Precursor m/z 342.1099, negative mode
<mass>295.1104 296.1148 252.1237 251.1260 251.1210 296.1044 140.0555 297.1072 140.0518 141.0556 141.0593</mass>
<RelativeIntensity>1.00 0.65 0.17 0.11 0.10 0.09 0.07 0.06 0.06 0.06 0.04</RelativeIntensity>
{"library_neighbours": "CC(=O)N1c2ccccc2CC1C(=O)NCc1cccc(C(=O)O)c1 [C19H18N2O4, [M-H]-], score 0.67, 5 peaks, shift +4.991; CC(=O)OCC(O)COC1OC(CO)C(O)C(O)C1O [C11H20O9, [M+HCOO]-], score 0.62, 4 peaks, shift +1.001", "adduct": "[M-H]-", "candidate_formulas": "C8H19F2N9S2 (-0.3 ppm), C17H17N3O5 (+1.0 ppm), C11H18N7O4P (+4.0 ppm); 70 CHNOPSFCl formulas within 10 ppm", "formula": "C17H17N3O5", "fragments": "296.1148 C17H16N2O3-, 295.1104 C17H15N2O3-, 251.1210 C16H15N2O-", "neutral_losses": "NO2 (a nitro radical) to 296.1148", "smiles": "CC(=O)Nc1cccc(OCCNC(=O)c2ccc([N+](=O)[O-])cc2)c1", "instrument": "Bruker timsTOF Pro 2", "collision_energy": "20 eV", "ccs": "189.6"}
